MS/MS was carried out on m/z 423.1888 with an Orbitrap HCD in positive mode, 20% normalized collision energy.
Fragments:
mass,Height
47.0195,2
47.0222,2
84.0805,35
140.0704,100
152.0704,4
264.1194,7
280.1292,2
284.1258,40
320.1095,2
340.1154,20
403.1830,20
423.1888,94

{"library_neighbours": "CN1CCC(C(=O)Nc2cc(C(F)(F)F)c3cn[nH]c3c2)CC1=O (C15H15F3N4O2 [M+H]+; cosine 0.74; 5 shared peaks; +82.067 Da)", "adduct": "[M+H]+", "candidate_formulas": "C19H30Cl2F2N4 (-0.1 ppm), C22H25F3N2O3 (-0.5 ppm), C18H24F2N8S (+0.6 ppm), C18H34Cl2F2O4 (+3.1 ppm); 83 CHNOPSFCl formulas within 5 ppm", "formula": "C22H25F3N2O3", "fragments": "284.1258 C15H17F3NO+; 140.0704 C7H10NO2+; 84.0805 C5H10N+", "diagnostic_ions": "84.0805 = tetrahydropyridinium (piperidine type)", "smiles": "Cc1cc(OC2CCN(C(=O)CCc3ccc(C(F)(F)F)cc3)CC2)cc(=O)n1C"}
